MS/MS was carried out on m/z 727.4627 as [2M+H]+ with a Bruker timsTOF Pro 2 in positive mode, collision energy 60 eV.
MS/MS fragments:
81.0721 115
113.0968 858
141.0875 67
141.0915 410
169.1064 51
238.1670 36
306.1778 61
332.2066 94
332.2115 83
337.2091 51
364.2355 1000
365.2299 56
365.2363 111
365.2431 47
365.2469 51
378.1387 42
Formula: C18H29N5O3
Smiles: COCCC1(C(=O)N2CCC(N(C)Cc3cc(=O)[nH]c(N)n3)C2)CCC1
